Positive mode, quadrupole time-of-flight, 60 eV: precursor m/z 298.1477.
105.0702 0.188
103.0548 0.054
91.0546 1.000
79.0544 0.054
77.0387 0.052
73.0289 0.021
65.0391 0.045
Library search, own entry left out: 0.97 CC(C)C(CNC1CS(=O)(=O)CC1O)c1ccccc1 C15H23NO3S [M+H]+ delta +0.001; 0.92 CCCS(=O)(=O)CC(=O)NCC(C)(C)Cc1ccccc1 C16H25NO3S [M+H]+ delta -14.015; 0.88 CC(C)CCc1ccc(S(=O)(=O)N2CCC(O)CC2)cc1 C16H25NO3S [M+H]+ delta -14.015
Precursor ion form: [M+H]+
Formulas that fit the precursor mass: C8H23N7OS2 (-0.4 ppm), C15H23NO3S (+1.9 ppm), C12H24FNO4S (-2.0 ppm), C9H24N5O2PS (+5.4 ppm), C13H20FN5S (-6.5 ppm); 20 CHNOPSFCl formulas within 10 ppm
What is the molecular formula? C15H23NO3S
Assign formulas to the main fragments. 91.0546 C7H7+, 79.0544 C6H7+, 77.0387 C6H5+
Lost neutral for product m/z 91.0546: C8H17NO3S
Which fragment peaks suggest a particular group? 91.0546 = benzyl/tropylium, 77.0387 = phenyl
Candidate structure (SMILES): CC(C)(CNC(=O)CCS(C)(=O)=O)Cc1ccccc1
